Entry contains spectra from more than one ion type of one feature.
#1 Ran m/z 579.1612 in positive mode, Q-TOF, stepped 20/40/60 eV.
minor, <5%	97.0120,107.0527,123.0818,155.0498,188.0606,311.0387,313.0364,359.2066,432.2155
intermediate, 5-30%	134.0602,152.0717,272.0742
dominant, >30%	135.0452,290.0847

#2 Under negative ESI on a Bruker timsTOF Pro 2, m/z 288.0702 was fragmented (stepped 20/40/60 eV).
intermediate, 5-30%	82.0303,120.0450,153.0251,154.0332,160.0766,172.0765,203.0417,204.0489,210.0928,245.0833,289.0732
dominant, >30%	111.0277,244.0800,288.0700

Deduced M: 289.0770 from 579.1612 as [2M+H]+; 289.0775 from 288.0702 as [M-H]-.
{"formula": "C15H15NO3S", "fragments": "from the [M-H]- precursor, 244.0800 C14H14NOS-; 172.0765 C11H10NO-; 154.0332 C7H8NOS-; 153.0251 C7H7NOS-; 111.0277 C6H7S-", "smiles": "O=C(CCc1cccs1)NCc1ccc(C(=O)O)cc1"}
